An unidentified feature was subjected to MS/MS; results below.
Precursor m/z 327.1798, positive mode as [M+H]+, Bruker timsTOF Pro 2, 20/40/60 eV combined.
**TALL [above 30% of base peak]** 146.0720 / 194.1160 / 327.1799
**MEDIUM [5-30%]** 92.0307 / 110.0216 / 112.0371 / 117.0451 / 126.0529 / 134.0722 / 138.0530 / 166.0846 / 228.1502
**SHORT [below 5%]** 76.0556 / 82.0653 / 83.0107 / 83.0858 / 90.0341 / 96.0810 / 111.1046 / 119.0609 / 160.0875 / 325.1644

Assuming [M+H]+, subtracting the adduct gives 327.1798 - 1.0073 = 326.1725 Da for the neutral.
My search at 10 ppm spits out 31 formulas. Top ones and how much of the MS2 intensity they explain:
C11H19FN10O -0.6 ppm, 96%
C16H21F3N4 +2.1 ppm, 100%
C14H18N10 +2.9 ppm, 95%
Annotation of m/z 92.0307 as C3H4F2N+ requires C16H21F3N4; C11H19FN10O cannot supply it.
The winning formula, C16H21F3N4, shows a +2.1 ppm deviation and RDBE 7.
MS2 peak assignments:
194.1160 C9H15F3N+, loss of C7H7N3
146.0720 C8H8N3+, loss of C8H14F3N
138.0530 C5H7F3N+, loss of C11H15N3
126.0529 C4H7F3N+, loss of C12H15N3
112.0371 C3H5F3N+, loss of C13H17N3
Pieces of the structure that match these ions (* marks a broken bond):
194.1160 *CCC1CCN(CC(F)(F)F)CC1
146.0720 *CNc1ccc(C)c(C#N)n1
Structure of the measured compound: 3-methyl-6-({2-[1-(2,2,2-trifluoroethyl)piperidin-4-yl]ethyl}amino)pyridine-2-carbonitrile, C16H21F3N4, Cc1ccc(NCCC2CCN(CC(F)(F)F)CC2)nc1C#N.
